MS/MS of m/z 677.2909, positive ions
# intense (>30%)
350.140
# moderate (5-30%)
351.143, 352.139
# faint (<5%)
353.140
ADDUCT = [2M+Na]+
NEUTRAL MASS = 327.1504
FORMULA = C16H25NO4S
RDBE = 5
INSTRUMENT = Bruker timsTOF Pro 2
COLLISION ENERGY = 40 eV
CCS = 266.2
